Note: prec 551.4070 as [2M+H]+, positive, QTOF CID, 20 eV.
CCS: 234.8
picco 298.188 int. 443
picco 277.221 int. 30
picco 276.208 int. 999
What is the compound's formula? C16H25N3O.
